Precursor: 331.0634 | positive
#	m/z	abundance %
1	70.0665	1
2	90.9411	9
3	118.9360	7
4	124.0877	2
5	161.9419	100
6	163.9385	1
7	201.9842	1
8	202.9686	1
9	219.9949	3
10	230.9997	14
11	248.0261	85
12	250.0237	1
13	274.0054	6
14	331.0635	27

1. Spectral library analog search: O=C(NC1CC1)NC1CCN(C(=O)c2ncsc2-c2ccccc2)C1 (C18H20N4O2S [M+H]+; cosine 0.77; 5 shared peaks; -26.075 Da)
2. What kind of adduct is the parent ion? [M+H]+
3. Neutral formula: C12H15ClN4O3S
4. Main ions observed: 274.0054 C9H9ClN3O3S+, 248.0261 C8H11ClN3O2S+, 230.9997 C8H8ClN2O2S+, 161.9419 C4HClNO2S+, 118.9360 C3ClOS+
5. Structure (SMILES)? O=C(NC1CC1)NC1CCN(C(=O)c2snc(O)c2Cl)C1
6. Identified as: 1-[1-(4-chloro-3-hydroxy-1,2-thiazole-5-carbonyl)pyrrolidin-3-yl]-3-cyclopropylurea
7. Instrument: Bruker timsTOF Pro 2
8. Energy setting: stepped 20/40/60 eV
9. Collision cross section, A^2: 171.9
